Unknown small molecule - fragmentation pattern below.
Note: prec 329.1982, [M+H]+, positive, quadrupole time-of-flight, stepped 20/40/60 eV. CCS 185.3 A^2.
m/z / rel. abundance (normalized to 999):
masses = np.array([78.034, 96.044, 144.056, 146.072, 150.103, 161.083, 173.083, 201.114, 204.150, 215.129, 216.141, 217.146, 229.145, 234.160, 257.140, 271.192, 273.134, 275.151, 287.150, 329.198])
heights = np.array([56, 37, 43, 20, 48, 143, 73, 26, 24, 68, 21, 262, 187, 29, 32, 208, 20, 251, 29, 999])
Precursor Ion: C18H25N4O2+
Formula: C18H24N4O2
Groups: amide; pyridine; pyrazole
Smiles: CC(C)(C)c1cc(NC(=O)COCC2CC2)n(-c2ccccn2)n1
